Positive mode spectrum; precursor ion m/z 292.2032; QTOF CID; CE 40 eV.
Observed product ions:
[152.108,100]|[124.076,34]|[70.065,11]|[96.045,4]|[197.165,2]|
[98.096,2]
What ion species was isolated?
[M+H]+
Neutral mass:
291.1947
Formula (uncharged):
C16H25N3O2
Q: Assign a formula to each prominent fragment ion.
152.108 C9H14NO+, 124.076 C7H10NO+, 70.065 C4H8N+
Are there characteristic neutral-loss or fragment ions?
70.065 = pyrrolinium (proline/pyrrolidine immonium)
Anyone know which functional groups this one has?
amide, tertiary amine, pyridine, pyrrolidine
Top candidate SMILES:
CN(C)CCC1CCCN1C(=O)CCn1ccccc1=O
